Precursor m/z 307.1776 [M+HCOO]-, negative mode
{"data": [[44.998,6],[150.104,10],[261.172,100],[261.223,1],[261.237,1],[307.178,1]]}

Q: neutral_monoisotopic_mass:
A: 262.1794
Q: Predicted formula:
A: C14H22N4O
Q: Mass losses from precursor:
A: CH2O2 (formic acid from the adduct) to 261.172
Q: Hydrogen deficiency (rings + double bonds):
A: 6
Q: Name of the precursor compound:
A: 1-(2-tert-butylpyrimidin-5-yl)-3-(3-methylcyclobutyl)urea
Q: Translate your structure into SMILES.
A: CC1CC(NC(=O)Nc2cnc(C(C)(C)C)nc2)C1
Q: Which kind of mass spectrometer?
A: Orbitrap ID-X
Q: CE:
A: 15% (normalized)
